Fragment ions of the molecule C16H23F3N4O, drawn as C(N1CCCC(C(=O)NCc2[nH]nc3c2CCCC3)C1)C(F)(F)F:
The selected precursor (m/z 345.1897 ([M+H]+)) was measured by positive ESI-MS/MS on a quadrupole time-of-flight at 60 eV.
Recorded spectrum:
(67.0545; 50) (80.0496; 66) (81.0702; 68) (83.0106; 55) (107.0608; 327)
(110.0216; 253) (112.0374; 82) (126.0531; 87) (135.0922; 999) (138.0531; 284)
(166.0844; 522)
CCS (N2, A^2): 179.1
